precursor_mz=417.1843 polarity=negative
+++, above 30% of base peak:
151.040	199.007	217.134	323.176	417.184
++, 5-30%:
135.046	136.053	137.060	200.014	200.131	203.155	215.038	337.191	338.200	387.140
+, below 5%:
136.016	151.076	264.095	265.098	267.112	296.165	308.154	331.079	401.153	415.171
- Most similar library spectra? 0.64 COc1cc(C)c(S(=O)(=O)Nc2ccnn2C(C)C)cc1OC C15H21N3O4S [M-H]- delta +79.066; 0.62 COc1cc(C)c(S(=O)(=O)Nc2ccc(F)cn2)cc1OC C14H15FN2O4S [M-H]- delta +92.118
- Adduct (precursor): [M-H]-
- What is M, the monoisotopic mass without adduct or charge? 418.1926
- Chemical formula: C22H30N2O4S
- Fragment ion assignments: 387.140 C20H23N2O4S-, 203.155 C13H19N2-, 199.007 C8H7O4S-
- Which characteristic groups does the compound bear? methoxy; tertiary amine; aniline nitrogen; sulfonamide; benzene ring
- Connectivity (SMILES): CC(C)CCN1Cc2cccc(NS(=O)(=O)c3cc(OC)c(OC)cc3C)c2C1
- Name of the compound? 4,5-dimethoxy-2-methyl-N-[2-(3-methylbutyl)-2,3-dihydro-1H-isoindol-4-yl]benzene-1-sulfonamide
- Instrument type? Bruker timsTOF Pro 2
- CE: 40 eV
- CCS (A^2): 206.4
